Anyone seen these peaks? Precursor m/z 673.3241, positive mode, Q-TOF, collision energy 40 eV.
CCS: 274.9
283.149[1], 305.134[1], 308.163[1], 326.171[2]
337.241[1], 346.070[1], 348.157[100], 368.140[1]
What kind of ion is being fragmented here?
[2M+Na]+
Chemical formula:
C20H23NO3
Q: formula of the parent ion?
C40H46N2NaO6+
Structure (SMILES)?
COc1cccc(CC(=O)N2CC(C)OC(c3ccccc3)C2)c1
